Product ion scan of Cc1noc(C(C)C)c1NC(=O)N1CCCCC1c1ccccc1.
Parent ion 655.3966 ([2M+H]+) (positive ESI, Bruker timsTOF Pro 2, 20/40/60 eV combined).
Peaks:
mz,Intensity
91.0540,0.04
100.0762,0.02
105.0329,0.08
143.0861,0.03
145.0661,0.02
160.1123,0.06
162.1280,0.03
188.1078,0.96
328.2034,1.00
Ion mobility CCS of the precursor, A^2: 252.4
